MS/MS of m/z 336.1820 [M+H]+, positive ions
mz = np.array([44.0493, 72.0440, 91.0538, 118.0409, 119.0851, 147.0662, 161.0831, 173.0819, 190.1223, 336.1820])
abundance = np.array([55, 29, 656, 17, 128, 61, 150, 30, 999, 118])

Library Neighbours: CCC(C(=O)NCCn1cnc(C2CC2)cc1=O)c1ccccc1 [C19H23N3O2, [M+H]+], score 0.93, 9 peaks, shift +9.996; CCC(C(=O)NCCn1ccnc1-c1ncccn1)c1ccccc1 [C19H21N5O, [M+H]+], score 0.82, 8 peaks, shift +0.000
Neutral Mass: 335.1746
Formula: C19H21N5O
Fragments: 190.1223 C12H16NO+, 119.0851 C9H11+, 91.0538 C7H7+
Diagnostic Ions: 91.0538 = benzyl/tropylium
Rdbe: 12
Smiles: CCC(C(=O)NCCn1ccc(-c2cnccn2)n1)c1ccccc1
Instrument: Orbitrap ID-X
Collision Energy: merged NCE 20/30/60
